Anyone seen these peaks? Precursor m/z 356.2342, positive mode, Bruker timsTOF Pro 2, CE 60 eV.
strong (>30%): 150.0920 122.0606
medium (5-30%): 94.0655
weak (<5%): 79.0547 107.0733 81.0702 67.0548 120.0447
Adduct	[M+H]+
Formula	C21H29N3O2
Smiles	CCN1CC(CN(C)C(=O)c2cc(C)n(CC)c2C)Oc2ccccc21
